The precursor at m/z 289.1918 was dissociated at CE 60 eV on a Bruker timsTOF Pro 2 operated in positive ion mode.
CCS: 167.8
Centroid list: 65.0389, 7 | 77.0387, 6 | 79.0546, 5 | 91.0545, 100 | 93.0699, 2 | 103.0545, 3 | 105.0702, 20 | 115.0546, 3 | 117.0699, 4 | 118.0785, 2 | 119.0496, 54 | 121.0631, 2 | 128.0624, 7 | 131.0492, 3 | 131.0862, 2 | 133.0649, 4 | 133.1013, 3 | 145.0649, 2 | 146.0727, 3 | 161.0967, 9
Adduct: [M+H]+
Neutral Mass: 288.1838
Precursor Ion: C17H25N2O2+
Diagnostic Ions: 91.0545 = benzyl/tropylium; 77.0387 = phenyl
Formula: C17H24N2O2
Rdbe: 7
Name: 1-[(2,2-dimethyl-2,3-dihydro-1-benzofuran-7-yl)methyl]piperidine-3-carboxamide
Smiles: CC1(C)Cc2cccc(CN3CCCC(C(N)=O)C3)c2O1
